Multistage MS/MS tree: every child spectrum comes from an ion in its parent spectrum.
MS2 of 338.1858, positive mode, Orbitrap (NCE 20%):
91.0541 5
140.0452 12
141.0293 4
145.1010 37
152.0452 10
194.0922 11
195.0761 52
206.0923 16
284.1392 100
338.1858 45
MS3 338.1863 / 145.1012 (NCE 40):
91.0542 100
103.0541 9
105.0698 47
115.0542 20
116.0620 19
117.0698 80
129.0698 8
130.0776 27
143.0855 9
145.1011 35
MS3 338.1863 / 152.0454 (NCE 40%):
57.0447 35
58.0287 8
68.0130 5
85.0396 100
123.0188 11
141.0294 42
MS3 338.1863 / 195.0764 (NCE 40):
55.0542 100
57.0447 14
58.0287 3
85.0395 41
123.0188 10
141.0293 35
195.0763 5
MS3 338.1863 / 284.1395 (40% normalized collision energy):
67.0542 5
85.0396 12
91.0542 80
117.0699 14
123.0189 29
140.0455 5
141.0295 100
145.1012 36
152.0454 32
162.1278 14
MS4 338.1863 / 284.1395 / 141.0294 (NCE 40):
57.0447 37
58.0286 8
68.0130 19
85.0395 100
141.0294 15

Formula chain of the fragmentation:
C20H24N3O2+, minus C9H11N3O2 gives C11H13+
C20H24N3O2+, minus C14H18 gives C6H6N3O2+
C20H24N3O2+, minus C4H6 gives C16H18N3O2+
Q: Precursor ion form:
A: [M+H]+
Q: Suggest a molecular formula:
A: C20H23N3O2
Q: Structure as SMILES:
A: O=C(c1cnc(OCC2CC2)cn1)N1CCCC1Cc1ccccc1
